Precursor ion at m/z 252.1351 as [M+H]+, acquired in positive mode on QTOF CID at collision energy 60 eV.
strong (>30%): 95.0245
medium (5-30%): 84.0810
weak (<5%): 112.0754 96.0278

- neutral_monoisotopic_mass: 251.1270
- Formulas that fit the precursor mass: C9H18FN3O4 (-1.2 ppm), C10H22NO4P (-3.3 ppm), C12H17N3O3 (+3.3 ppm), C10H14FN7 (-6.6 ppm), C12H17F4N (-7.5 ppm); 8 CHNOPSFCl formulas within 10 ppm
- What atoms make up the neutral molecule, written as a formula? C12H17N3O3
- Which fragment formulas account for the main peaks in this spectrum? 95.0245 C4H3N2O+, 84.0810 C5H10N+
- Report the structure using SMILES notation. CCOC(=O)C1CCCN(C(=O)c2cc[nH]n2)C1
